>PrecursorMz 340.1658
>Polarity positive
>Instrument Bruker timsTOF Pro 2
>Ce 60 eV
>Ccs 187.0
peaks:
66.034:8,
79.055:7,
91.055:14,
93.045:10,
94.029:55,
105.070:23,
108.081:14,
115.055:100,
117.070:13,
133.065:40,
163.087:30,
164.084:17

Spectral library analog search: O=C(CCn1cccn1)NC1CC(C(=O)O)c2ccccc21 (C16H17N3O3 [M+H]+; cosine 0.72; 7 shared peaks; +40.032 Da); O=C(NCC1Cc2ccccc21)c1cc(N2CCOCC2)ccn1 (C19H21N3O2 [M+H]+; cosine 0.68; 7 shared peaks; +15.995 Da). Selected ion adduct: [M+H]+. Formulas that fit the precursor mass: C19H21N3O3 (+0.7 ppm), C15H25N5S2 (+10.0 ppm), C14H19F2N7O (-10.0 ppm); 46 CHNOPSFCl formulas within 10 ppm. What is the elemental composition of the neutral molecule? C19H21N3O3. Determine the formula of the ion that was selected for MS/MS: C19H22N3O3+. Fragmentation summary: 164.084 C8H10N3O+, 163.087 C9H11N2O+, 133.065 C9H9O+, 117.070 C9H9+, 115.055 C9H7+, 105.070 C8H9+, 93.045 C5H5N2+, 91.055 C7H7+. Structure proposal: c12ccccc1C(NC(=O)c1cnc(C(C)C)nc1C)CC2C(=O)O.
